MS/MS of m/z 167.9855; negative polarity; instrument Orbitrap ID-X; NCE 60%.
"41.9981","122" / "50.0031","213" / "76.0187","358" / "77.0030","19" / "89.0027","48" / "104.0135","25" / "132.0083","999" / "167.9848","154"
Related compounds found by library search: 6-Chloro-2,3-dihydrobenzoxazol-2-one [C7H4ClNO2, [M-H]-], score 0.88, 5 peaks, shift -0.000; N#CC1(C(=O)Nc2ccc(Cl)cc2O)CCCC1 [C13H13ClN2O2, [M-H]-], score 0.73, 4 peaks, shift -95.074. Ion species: [M-H]-. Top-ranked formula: C7H4ClNO2. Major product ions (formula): 132.0083 C7H2NO2-; 41.9981 CNO-. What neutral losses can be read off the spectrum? ClH (hydrogen chloride) to 132.0083. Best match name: chlorzoxazone. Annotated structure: c1cc2oc(=O)[nH]c2cc1Cl.
